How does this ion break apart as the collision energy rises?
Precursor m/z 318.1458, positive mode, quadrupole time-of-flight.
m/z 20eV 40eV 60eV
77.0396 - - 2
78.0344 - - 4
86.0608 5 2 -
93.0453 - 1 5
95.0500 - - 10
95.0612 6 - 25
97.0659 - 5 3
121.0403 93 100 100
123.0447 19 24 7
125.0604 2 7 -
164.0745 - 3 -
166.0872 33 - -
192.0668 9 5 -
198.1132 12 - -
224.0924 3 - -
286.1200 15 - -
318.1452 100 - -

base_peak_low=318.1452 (C16H20N3O4+); base_peak_high=121.0403 (C6H5N2O+)
- How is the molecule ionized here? [M+H]+
- Formula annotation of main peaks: 286.1200 C15H16N3O3+, 198.1132 C10H16NO3+, 166.0872 C9H12NO2+, 123.0447 C7H7O2+, 121.0403 C6H5N2O+, 95.0612 C5H7N2+, 95.0500 C6H7O+
- What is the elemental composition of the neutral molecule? C16H19N3O4
- Structure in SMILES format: COCc1ccc(C2COCCN2C(=O)Nc2ccncc2)o1
